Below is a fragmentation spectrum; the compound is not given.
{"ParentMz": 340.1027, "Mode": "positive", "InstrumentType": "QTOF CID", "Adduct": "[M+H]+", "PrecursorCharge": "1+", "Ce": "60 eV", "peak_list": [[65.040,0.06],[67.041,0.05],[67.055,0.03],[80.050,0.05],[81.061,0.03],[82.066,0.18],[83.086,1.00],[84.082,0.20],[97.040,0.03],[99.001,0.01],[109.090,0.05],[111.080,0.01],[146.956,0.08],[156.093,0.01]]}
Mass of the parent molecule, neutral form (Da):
339.0946
Any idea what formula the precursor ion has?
C15H23BrN3O+
Interpreted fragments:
146.956 C3H4BrN2+; 84.082 C5H10N+; 83.086 C6H11+; 82.066 C5H8N+; 65.040 C5H5+
Can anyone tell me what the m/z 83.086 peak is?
C6H11+
Lost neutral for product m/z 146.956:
C12H19NO
Do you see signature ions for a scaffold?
84.082 = tetrahydropyridinium (piperidine type)
What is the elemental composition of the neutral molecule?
C15H22BrN3O
Ring/double-bond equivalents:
6
Functional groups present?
amide, piperidine, pyrazole, aryl bromide
Annotated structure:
C=CC(C)(CC)C(=O)N1CCC(n2cc(Br)cn2)CC1
